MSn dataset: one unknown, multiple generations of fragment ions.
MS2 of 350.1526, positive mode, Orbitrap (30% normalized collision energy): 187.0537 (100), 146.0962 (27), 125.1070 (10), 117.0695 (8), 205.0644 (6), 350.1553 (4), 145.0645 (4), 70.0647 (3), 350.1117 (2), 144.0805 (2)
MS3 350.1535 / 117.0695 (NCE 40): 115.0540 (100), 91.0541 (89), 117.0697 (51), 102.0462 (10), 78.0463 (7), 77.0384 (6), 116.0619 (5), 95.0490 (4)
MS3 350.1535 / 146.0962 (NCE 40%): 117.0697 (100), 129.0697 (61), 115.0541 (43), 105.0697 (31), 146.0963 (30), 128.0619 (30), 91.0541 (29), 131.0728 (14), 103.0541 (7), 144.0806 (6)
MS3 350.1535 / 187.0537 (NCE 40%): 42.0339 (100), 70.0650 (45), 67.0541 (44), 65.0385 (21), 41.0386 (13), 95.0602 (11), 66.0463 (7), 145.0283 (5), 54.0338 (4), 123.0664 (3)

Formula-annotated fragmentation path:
C17H24N3O3S+, minus C8H15N3O3S gives C9H9+
C17H24N3O3S+, minus C7H12N2O3S gives C10H12N+
C17H24N3O3S+, minus C10H13NO gives C7H11N2O2S+
ADDUCT: [M+H]+
FORMULA: C17H23N3O3S
SMILES: CCn1nc(C)c(S(=O)(=O)NCC2Cc3ccccc3CO2)c1C
